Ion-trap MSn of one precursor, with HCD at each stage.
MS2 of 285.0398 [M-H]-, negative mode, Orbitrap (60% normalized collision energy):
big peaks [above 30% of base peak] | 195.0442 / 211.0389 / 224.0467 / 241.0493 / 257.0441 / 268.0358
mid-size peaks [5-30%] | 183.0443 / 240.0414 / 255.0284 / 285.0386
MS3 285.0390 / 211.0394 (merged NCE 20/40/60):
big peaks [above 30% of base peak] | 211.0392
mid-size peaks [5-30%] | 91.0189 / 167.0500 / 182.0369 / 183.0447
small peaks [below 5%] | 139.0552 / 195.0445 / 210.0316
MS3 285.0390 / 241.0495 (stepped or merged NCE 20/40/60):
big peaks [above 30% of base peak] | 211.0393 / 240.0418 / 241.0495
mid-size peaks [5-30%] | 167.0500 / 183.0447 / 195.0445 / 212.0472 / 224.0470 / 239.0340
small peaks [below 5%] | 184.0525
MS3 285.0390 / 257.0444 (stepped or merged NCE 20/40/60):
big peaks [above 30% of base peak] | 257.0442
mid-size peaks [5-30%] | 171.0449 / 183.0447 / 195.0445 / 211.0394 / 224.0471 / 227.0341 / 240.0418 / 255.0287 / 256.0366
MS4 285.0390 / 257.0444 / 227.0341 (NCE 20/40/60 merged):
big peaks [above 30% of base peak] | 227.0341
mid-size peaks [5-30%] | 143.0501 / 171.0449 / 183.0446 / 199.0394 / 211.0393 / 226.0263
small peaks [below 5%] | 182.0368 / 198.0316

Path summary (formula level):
C15H9O6-, minus C2H2O3 gives C13H7O3-
C15H9O6-, minus CO2 gives C14H9O4-
C15H9O6-, minus CO gives C14H9O5-, minus CH2O gives C13H7O4-
FORMULA: C15H10O6
SMILES: O=C1c2cc(O)cc(O)c2C(=O)c2c(O)cc(CO)cc21
NAME: Citreorosein
REPORTED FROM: Hamigera avellanea, Rumex nepalensis and 4 more
